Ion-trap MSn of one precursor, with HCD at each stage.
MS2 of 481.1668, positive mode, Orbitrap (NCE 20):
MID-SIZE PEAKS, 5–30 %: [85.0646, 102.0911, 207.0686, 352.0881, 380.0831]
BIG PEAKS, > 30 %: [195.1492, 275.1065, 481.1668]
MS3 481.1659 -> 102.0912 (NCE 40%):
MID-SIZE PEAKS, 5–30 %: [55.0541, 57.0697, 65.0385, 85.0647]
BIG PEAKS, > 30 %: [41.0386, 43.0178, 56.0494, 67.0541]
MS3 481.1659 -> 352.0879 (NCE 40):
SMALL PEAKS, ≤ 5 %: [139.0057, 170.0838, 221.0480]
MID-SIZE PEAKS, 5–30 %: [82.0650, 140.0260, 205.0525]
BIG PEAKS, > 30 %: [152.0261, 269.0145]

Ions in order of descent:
C22H30ClN4O4S+ -(C17H18ClN3O3S)-> C5H12NO+
C22H30ClN4O4S+ -(C6H11NO2)-> C16H19ClN3O2S+
1. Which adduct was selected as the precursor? [M+H]+
2. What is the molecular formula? C22H29ClN4O4S
3. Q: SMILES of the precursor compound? Cc1nn(-c2ccc(Cl)cc2)c(C)c1S(=O)(=O)N1CCC(C(=O)NCC2CCCO2)CC1
4. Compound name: 1-{[1-(4-CHLOROPHENYL)-3,5-DIMETHYL-1H-PYRAZOL-4-YL]SULFONYL}-N-[(OXOLAN-2-YL)METHYL]PIPERIDINE-4-CARBOXAMIDE
